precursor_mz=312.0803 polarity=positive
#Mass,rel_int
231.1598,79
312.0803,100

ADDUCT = [M+H-H2O]+
FORMULA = C16H15N3O3S
INSTRUMENT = Orbitrap ID-X
COLLISION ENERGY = NCE 30
